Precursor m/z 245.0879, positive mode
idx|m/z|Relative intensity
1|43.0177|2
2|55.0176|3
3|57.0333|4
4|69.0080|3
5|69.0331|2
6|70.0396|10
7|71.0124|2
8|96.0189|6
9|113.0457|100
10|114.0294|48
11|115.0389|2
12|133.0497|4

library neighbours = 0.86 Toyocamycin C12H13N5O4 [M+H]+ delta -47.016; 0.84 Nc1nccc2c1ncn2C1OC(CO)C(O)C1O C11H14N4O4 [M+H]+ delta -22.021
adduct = [M+H]+
candidate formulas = C6H14F2N4O2S (+0.3 ppm), C8H12N4O5 (-0.6 ppm), C7H18FN2O2PS (-1.8 ppm); 11 CHNOPSFCl formulas within 5 ppm
formula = C8H12N4O5
neutral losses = C5H8O4 (an anhydropentose) to 113.0457
smiles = NC(=O)c1ncn(C2OC(CO)C(O)C2O)n1
name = ribavirin
instrument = Orbitrap ID-X
collision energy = stepped or merged NCE 15/20/60
